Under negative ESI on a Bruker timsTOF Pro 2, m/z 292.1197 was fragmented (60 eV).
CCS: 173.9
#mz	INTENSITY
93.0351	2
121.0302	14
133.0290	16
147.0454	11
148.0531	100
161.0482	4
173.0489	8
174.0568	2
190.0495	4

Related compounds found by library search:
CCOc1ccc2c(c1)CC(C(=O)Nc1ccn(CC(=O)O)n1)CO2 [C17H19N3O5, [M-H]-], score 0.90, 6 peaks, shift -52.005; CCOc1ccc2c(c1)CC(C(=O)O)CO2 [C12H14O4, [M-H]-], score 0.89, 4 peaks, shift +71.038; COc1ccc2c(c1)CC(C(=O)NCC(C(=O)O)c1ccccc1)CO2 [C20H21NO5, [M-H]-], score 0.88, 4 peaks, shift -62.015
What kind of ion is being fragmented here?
[M-H]-
Which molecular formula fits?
C15H19NO5
What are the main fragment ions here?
190.0495 C10H8NO3-, 173.0489 C10H7NO2-, 161.0482 C9H7NO2-, 148.0531 C9H8O2-, 147.0454 C9H7O2-, 133.0290 C8H5O2-, 121.0302 C7H5O2-
2D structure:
COc1ccc2c(c1)CC(C(=O)NCC(C)C(=O)O)CO2
